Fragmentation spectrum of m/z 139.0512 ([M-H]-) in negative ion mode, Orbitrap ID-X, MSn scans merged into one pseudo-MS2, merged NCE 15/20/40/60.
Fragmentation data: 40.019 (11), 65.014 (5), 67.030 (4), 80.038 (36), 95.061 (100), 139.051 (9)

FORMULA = C6H8N2O2
GROUPS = carboxylic acid, pyrazole
NAME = 5-ethyl-1H-pyrazole-3-carboxylic Acid
SMILES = CCc1cc(C(=O)O)n[nH]1
